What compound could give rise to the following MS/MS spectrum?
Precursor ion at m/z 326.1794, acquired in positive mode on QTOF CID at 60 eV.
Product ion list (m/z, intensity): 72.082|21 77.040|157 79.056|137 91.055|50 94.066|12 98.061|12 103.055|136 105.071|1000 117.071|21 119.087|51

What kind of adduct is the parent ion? [M+H]+
Which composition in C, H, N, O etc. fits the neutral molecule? C17H27NO3S
Structure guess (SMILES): Cc1ccccc1C(C)(C)CNC(=O)CS(=O)(=O)CC(C)C
